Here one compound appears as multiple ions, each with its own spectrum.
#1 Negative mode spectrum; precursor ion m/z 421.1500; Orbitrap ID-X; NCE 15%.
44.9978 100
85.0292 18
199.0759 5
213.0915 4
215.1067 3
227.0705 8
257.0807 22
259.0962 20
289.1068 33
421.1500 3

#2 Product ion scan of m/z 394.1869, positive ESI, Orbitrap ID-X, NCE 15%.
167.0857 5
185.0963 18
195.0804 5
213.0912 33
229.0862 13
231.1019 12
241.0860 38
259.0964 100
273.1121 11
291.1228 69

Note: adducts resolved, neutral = 376.1518 from 421.1500 as [M+HCOO]-; 376.1531 from 394.1869 as [M+NH4]+.
Which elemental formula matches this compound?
C20H24O7
Annotate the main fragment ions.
from the [M+HCOO]- precursor, 289.1068 C16H17O5-; 259.0962 C15H15O4-; 257.0807 C15H13O4-; 85.0292 C4H5O2-; 44.9978 CHO2-
Q: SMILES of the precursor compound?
C=C(C)C(=O)OC1C(C=O)=CCCC(CO)=CC2OC(=O)C(=C)C2C1OC
